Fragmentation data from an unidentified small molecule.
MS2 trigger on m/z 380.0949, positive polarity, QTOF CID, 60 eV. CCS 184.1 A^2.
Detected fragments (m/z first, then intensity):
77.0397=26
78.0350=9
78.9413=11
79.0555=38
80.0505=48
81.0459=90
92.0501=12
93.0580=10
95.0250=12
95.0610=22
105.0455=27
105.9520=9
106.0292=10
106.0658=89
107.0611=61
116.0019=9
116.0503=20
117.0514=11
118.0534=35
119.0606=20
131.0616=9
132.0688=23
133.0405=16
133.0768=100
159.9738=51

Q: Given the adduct [M+H]+, what is the neutral mass? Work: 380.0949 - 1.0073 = 379.0876 Da.
Accurate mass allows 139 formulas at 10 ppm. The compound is C16H18ClN5O2S (+1.7 ppm, 10 rings plus double bonds).
Taking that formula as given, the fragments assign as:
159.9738 C4H3ClN3S+, loss of C12H16N2O2
133.0768 C8H9N2+, loss of C8H10ClN3O2S
118.0534 C7H6N2+, loss of C9H13ClN3O2S
107.0611 C6H7N2+, loss of C10H12ClN3O2S
106.0658 C7H8N+, loss of C9H11ClN4O2S
81.0459 C4H5N2+, loss of C12H14ClN3O2S
80.0505 C5H6N+, loss of C11H13ClN4O2S
Fragment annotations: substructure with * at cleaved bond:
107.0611 *c1ccnn1C(C)C
Verdict: n1oc(C2CCCOC2c2ccnn2C(C)C)nc1-c1ncsc1Cl (formula C16H18ClN5O2S).
